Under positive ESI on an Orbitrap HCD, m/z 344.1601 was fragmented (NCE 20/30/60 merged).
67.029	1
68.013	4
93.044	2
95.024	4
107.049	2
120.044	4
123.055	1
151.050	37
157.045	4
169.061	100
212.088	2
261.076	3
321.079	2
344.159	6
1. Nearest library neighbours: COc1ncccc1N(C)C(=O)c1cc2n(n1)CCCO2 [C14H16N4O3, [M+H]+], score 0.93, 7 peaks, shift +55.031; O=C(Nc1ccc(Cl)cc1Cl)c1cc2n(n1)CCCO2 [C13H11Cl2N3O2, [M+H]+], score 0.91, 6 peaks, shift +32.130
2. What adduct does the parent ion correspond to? [M+H]+
3. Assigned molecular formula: C18H21N3O4
4. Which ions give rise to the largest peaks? 151.050 C7H7N2O2+, 120.044 C7H6NO+, 95.024 C4H3N2O+
5. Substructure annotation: ester; amide; benzene ring; pyrazole
6. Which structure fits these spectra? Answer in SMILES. CCCCOC(=O)c1ccc(NC(=O)c2cc3n(n2)CCCO3)cc1
